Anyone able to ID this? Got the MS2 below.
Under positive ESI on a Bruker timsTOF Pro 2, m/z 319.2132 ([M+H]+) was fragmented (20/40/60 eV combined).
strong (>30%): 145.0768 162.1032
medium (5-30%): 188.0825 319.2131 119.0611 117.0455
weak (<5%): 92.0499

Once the [M+H]+ adduct is accounted for, M = 319.2132 - 1.0073 = 318.2059 Da.
Of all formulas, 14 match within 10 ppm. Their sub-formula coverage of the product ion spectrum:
C10H26N10S -1.1 ppm, 2%
C17H26N4O2 +1.1 ppm, 100%
C10H23FN10O +5.9 ppm, 2%
C15H25F3N4 +8.8 ppm, 2%
C13H22N10 +9.5 ppm, 85%
Going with C17H26N4O2 here - most fragments fit it, +1.1 ppm off, RDBE 7.
Product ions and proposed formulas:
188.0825 C10H10N3O+, loss of C7H17NO
162.1032 C9H12N3+, loss of C8H15NO2
145.0768 C9H9N2+, loss of C8H18N2O2
119.0611 C7H7N2+, loss of C10H20N2O2
117.0455 C7H5N2+, loss of C10H22N2O2
Here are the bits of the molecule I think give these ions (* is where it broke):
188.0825 *C(=O)NCc1cn2c(C)cccc2n1
162.1032 *NCc1cn2c(C)cccc2n1
145.0768 *Cc1cn2c(C)cccc2n1
119.0611 *c1cn2c(*)cccc2n1
The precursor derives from 3-(2-methoxy-3,3-dimethylbutyl)-1-({5-methylimidazo[1,2-a]pyridin-2-yl}methyl)urea (C17H26N4O2), SMILES COC(CNC(=O)NCc1cn2c(C)cccc2n1)C(C)(C)C.
